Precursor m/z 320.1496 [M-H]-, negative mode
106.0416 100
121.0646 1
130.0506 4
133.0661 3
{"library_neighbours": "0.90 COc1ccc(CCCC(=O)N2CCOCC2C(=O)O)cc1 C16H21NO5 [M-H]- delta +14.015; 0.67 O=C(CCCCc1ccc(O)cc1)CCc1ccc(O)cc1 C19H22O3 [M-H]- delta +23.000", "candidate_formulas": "C15H25F2NO2S (-1.7 ppm), C17H23NO5 (-2.3 ppm), C10H20FN7O4 (+2.5 ppm), C13H27N3O2S2 (+7.5 ppm); 26 CHNOPSFCl formulas within 10 ppm", "formula": "C17H23NO5", "smiles": "COc1ccccc1CC(C)CC(=O)N1CCOCC1C(=O)O", "instrument": "Bruker timsTOF Pro 2", "collision_energy": "60 eV", "ccs": "175.3"}
